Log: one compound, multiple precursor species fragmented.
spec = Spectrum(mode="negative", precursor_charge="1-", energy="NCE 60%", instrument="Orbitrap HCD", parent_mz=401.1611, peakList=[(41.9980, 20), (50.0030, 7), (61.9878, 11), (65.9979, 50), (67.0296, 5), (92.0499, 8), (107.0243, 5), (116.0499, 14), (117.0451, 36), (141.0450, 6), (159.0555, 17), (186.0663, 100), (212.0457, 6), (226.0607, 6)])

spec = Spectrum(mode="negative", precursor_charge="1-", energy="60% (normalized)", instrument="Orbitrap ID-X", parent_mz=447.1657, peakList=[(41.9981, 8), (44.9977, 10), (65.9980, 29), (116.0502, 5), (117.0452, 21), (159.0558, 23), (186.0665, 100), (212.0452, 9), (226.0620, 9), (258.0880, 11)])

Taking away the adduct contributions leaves 402.1684 from 401.1611 as [M-H]-, 402.1675 from 447.1657 as [M+HCOO]-.
FORMULA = C23H22N4O3
FRAGMENTS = from the [M-H]- precursor, 226.0607 C12H8N3O2-; 212.0457 C11H6N3O2-; 186.0663 C10H8N3O-; 116.0499 C8H6N-; 41.9980 CNO-
SMILES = CCOC(=O)c1nn(-c2ccccc2)c(=O)cc1NCCc1c[nH]c2ccccc12
